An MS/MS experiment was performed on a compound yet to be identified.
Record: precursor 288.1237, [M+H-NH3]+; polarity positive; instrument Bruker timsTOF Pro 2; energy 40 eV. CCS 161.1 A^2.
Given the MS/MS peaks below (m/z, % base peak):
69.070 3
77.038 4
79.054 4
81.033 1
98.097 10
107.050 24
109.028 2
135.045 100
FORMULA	C16H20N2O4
SMILES	NC(=O)CN(C(=O)C1COc2ccccc2O1)C1CCCC1
